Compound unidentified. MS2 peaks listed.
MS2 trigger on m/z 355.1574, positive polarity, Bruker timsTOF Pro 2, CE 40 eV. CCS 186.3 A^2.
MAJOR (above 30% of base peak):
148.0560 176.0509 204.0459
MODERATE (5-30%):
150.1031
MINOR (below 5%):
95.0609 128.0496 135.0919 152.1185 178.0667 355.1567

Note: [M+H]+ assumed; M = 355.1574 - 1.0073 = 354.1501 Da.
10 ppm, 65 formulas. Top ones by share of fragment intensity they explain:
C16H20F2N4O3 -0.6 ppm, 100%
C19H19FN4O2 +2.6 ppm, 100%
C11H18N10O4 -3.2 ppm, 100%
Fragment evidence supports C19H19FN4O2 and C11H18N10O4 equally; accepted formula C19H19FN4O2 at +2.6 ppm with RDBE 12.
Explained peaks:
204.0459 C11H7FNO2+, loss of C8H13N3
176.0509 C10H7FNO+, loss of C9H13N3O
150.1031 C8H12N3+, loss of C11H8FNO2
148.0560 C9H7FN+, loss of C10H13N3O2
95.0609 C5H7N2+, loss of C14H13FN2O2
Annotation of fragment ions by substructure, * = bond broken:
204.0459 *C(=O)c1cc(O)nc2c(F)cc(C)cc12
176.0509 *c1cc(O)nc2c(F)cc(C)cc12
150.1031 *N1CCC(c2ccn[nH]2)CC1
Assigned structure Cc1cc(F)c2nc(O)cc(C(=O)N3CCC(c4ccn[nH]4)CC3)c2c1; molecular formula C19H19FN4O2.
